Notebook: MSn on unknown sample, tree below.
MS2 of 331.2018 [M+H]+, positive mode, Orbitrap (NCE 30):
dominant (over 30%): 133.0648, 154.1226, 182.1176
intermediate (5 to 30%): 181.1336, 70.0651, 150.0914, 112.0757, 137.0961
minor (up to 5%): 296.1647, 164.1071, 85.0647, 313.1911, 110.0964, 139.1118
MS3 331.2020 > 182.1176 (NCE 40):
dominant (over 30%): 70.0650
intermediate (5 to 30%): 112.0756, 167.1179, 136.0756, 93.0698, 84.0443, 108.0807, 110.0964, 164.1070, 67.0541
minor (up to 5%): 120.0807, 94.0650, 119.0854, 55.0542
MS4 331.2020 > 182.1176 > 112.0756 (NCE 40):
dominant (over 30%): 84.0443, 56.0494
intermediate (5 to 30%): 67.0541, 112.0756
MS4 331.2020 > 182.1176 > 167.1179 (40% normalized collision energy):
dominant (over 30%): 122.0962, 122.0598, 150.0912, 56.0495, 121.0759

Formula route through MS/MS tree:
C19H27N2O3+ -(C9H11NO)-> C10H16NO2+ -(C4H6O)-> C6H10NO+
Q: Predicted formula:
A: C19H26N2O3
Q: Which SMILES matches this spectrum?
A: CC1(C)C2OCCCC2C1(N)C(=O)NC1c2ccccc2CC1O
